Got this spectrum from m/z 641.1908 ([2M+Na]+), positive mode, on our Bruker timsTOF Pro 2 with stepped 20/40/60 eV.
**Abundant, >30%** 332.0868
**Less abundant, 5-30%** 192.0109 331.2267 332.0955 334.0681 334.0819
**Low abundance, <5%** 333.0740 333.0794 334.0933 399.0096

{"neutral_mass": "309.0993", "formula": "C13H16ClN5O2"}
